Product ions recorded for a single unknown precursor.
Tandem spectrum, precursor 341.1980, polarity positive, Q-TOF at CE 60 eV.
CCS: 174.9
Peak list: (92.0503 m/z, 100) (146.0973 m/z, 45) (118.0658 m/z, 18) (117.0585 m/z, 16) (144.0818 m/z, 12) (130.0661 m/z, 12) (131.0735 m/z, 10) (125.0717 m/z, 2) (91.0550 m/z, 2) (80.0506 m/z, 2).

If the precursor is [M+H]+, then M = 341.1980 - 1.0073 = 340.1907 Da.
37 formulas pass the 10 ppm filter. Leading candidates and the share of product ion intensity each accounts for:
C16H25FN4O3 -1.0 ppm, 100%
C19H24N4O2 +2.3 ppm, 100%
C17H29N2O3P -2.5 ppm, 100%
C12H21FN10O +6.9 ppm, 100%
C16H28N4O2S -7.6 ppm, 100%
Fragment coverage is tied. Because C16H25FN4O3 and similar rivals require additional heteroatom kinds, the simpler C19H24N4O2 is chosen (+2.3 ppm; RDBE 10).
Top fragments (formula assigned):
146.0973 C10H12N+, loss of C9H13N3O2
144.0818 C10H10N+, loss of C9H15N3O2
118.0658 C8H8N+, loss of C11H17N3O2
117.0585 C8H7N+, loss of C11H18N3O2
92.0503 C6H6N+, loss of C13H19N3O2
Proposed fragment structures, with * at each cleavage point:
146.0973 *C1(c2cccnc2)CCCC1
144.0818 *C1(c2cccnc2)CCCC1
The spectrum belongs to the C19H24N4O2 compound O=C(N1CCOC(Cn2cccn2)C1)C1(c2cccnc2)CCCC1.
